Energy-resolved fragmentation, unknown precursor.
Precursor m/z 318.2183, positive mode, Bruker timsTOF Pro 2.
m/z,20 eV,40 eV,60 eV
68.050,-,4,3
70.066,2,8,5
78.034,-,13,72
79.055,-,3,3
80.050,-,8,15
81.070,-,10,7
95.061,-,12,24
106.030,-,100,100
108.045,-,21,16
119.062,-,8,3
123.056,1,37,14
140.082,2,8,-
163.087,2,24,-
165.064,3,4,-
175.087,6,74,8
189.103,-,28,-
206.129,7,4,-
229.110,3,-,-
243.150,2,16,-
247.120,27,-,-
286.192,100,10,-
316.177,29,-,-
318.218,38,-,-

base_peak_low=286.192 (C17H24N3O+); base_peak_high=106.030 (C6H4NO+)
{"adduct": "[M+H]+", "formula": "C18H27N3O2", "smiles": "COC1(CN2CCCN(C(=O)c3ccncc3)CC2)CCCC1", "name": "1-[(1-methoxycyclopentyl)methyl]-4-(pyridine-4-carbonyl)-1,4-diazepane"}
